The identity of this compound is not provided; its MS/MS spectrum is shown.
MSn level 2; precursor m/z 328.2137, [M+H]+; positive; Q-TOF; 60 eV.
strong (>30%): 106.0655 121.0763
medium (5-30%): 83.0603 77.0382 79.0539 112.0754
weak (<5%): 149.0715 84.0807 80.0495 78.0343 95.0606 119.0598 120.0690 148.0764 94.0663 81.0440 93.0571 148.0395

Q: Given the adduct [M+H]+, what is the neutral mass? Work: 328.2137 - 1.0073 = 327.2064 Da.
A 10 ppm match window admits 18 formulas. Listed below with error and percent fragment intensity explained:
C18H25N5O +1.6 ppm, 100%
C15H26FN5O2 -1.9 ppm, 99%
C16H30N3O2P -3.5 ppm, 99%
Candidate C18H25N5O preferred (+1.6 ppm, RDBE 9); candidates such as C15H26FN5O2 achieve the same coverage only with more heteroatom kinds.
Interpretation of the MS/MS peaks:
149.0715 C8H9N2O+, loss of C10H17N3
121.0763 C7H9N2+, loss of C11H17N3O
112.0754 C6H10NO+, loss of C12H16N4
106.0655 C7H8N+, loss of C11H18N4O
84.0807 C5H10N+, loss of C13H16N4O
83.0603 C4H7N2+, loss of C14H19N3O
80.0495 C5H6N+, loss of C13H20N4O
77.0382 C6H5+, loss of C12H21N5O
Parts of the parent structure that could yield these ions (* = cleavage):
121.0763 *NCc1cnccc1C
112.0754 *C1CC(=O)N(CC)C1*
106.0655 *Cc1cnccc1C
83.0603 *c1nccn1C
Our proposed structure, CCN1C(=O)CC(CNCc2cnccc2C)C1c1nccn1C, matches the formula C18H25N5O.
